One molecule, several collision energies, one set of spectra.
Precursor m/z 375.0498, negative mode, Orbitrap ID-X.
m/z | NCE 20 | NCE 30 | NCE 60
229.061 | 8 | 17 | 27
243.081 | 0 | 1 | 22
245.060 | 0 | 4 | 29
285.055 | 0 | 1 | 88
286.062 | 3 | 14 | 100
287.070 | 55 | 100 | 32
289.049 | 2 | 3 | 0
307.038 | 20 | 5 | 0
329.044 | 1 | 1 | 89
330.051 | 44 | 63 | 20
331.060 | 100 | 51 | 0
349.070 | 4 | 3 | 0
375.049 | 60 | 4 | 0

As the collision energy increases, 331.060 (C20H11O5-) gives way to 286.062 (C19H10O3-) as the dominant ion.
Q: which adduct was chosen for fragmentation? [M-H]-. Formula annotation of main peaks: 331.060 C20H11O5-; 330.051 C20H10O5-; 329.044 C20H9O5-; 307.038 C21H7O3-; 287.070 C19H11O3-; 286.062 C19H10O3-; 285.055 C19H9O3-; 243.081 C18H11O-. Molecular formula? C21H12O7. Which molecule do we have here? 5-Carboxyfluorescein. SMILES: c12cc(C(=O)O)ccc1C1(OC2=O)c2ccc(O)cc2Oc2cc(O)ccc21.
